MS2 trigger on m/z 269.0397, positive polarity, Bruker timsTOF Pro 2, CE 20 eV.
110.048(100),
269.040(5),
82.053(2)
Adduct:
[M+H]+
Calculate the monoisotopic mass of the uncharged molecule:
268.0318
Write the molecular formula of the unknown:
C11H9FN2O3S
Structure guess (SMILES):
O=S(=O)(Nc1cccnc1O)c1ccccc1F
Substance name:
2-fluoro-N-(2-hydroxypyridin-3-yl)benzene-1-sulfonamide
